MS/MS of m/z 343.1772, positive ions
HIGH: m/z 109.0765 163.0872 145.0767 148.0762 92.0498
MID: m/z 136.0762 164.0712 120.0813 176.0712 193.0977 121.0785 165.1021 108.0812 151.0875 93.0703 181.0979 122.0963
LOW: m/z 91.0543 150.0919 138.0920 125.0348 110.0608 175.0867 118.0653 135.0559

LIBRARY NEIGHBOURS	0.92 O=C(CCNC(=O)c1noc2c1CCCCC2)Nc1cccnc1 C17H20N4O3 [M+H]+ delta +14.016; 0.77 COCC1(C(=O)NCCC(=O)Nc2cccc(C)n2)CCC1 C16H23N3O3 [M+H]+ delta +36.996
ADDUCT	[M+H]+
FORMULA	C18H22N4O3
PRECURSOR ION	C18H23N4O3+
RDBE	10
GROUPS	amide, pyridine
SMILES	Cc1cccc(NC(=O)CCNC(=O)c2noc3c2CCCCC3)n1
INSTRUMENT	Bruker timsTOF Pro 2
COLLISION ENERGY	40 eV
CCS	186.3
